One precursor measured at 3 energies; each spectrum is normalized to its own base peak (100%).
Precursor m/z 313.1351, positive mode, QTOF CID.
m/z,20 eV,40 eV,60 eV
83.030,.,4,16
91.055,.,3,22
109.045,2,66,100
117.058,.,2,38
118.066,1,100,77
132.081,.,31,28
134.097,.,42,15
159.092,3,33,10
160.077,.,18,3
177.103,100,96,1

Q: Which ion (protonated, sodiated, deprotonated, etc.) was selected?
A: [M+H]+
Q: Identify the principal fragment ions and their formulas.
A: 134.097 C9H12N+; 132.081 C9H10N+; 118.066 C8H8N+; 109.045 C7H6F+
Q: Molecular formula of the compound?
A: C18H17FN2O2
Q: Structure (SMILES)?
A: CC1CN(C(=O)Cc2ccc(F)cc2)c2ccccc2C(=O)N1
